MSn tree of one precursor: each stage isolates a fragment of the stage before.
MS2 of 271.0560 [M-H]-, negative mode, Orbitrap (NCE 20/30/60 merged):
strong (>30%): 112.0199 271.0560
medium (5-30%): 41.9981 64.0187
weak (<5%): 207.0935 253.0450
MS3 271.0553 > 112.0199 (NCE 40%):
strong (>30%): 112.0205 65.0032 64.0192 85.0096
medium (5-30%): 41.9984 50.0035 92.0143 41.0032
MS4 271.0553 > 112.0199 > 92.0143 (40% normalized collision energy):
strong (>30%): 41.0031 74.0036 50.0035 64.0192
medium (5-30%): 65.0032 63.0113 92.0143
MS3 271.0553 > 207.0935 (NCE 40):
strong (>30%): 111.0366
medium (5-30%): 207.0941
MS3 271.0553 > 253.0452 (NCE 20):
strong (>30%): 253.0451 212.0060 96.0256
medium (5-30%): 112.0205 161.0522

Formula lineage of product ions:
C11H12FN2O3S- -(H2O)-> C11H10FN2O2S-
- Deduce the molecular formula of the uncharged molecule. C11H13FN2O3S
- Translate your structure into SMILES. O=C(NS(=O)(=O)c1ccc(F)cn1)C1CCCC1
